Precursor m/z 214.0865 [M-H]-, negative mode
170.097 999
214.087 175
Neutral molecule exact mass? 215.0946. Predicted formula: C13H13NO2. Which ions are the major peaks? 170.097 C12H12N-. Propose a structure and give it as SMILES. CCc1c(C)nc2ccccc2c1C(=O)O. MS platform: Orbitrap ID-X. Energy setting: NCE 15%.
